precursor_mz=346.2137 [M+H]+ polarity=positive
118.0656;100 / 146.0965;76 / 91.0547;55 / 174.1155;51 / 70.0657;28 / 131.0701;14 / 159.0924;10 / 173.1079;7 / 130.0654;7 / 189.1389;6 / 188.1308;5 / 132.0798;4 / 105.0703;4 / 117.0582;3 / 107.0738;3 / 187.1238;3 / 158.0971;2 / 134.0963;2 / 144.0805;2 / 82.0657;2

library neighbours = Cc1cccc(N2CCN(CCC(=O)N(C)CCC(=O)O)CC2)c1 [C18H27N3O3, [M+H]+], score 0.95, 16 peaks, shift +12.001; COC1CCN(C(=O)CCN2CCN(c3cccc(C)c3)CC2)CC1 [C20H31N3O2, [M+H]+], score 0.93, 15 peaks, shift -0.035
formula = C19H27N3O3
fragments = 174.1155 C11H14N2+, 146.0965 C10H12N+, 118.0656 C8H8N+, 91.0547 C7H7+, 70.0657 C4H8N+
diagnostic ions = 70.0657 = pyrrolinium (proline/pyrrolidine immonium)
smiles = Cc1cccc(N2CCN(CCC(=O)N3CCCC3C(=O)O)CC2)c1
instrument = Bruker timsTOF Pro 2
collision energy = 60 eV
ccs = 189.8
